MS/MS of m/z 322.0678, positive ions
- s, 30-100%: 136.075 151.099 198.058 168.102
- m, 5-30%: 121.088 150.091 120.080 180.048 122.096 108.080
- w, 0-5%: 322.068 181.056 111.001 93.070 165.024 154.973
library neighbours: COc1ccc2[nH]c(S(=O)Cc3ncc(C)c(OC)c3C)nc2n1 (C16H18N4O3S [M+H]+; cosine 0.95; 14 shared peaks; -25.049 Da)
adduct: [M+H]+
candidate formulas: C14H15N3O2S2 (-0.1 ppm), C10H11F3N5O2P (+0.9 ppm), C13H17ClFNO3S (+1.1 ppm), C14H10ClF2N5 (+3.9 ppm); 38 CHNOPSFCl formulas within 5 ppm
formula: C14H15N3O2S2
fragments: 198.058 C9H12NO2S+; 151.099 C9H13NO+; 150.091 C9H12NO+; 136.075 C8H10NO+; 121.088 C8H11N+
groups: methoxy, pyridine, thiophene, imidazole
smiles: [O-][S+](Cc1ncc(C)c(OC)c1C)c1nc2sccc2[nH]1
instrument: Orbitrap ID-X
collision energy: merged NCE 15/20/60
